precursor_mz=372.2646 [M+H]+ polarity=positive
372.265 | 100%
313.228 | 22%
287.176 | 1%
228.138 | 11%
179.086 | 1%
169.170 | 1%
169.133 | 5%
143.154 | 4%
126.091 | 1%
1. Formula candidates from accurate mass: C22H33N3O2 (+0.1 ppm), C15H33N9S (-1.7 ppm), C15H30FN9O (+4.3 ppm); 14 CHNOPSFCl formulas within 5 ppm
2. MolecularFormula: C22H33N3O2
3. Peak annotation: 313.228 C20H29N2O+; 228.138 C15H18NO+; 169.133 C9H17N2O+
4. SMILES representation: CC(=O)NC(CC(=O)N1CCCC1CN1CCCCC1)c1ccc(C)cc1
5. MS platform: Orbitrap ID-X
6. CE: 20% (normalized)
